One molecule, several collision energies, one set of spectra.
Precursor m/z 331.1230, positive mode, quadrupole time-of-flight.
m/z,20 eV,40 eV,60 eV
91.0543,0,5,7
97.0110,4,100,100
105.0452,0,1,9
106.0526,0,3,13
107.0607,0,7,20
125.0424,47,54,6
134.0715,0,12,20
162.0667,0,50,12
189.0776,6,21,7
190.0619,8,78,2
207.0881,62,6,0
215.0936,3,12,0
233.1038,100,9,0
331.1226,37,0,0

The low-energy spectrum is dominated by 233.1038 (C11H13N4O2+), the high-energy spectrum by 97.0110 (C5H5S+).
Which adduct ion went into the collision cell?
[M+H]+
Exercise: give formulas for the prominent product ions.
233.1038 C11H13N4O2+; 215.0936 C11H11N4O+; 207.0881 C9H11N4O2+; 190.0619 C9H8N3O2+; 189.0776 C9H9N4O+; 162.0667 C8H8N3O+; 134.0715 C7H8N3+; 125.0424 C7H9S+
What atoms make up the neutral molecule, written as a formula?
C16H18N4O2S
Best-matching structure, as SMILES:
Cc1cc(C(=O)NC(C)Cc2cccs2)c2c(=O)[nH]n(C)c2n1
